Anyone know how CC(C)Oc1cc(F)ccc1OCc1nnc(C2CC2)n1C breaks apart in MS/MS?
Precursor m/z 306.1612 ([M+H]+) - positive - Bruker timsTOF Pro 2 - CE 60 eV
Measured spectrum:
s > 30 %:
81.0448 [C4H5N2+], 122.0718 [C6H8N3+], 136.0874 [C7H10N3+]
m 5–30 %:
78.0339, 95.0609, 97.0639, 110.0714 [C5H8N3+]
CCS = 172.2
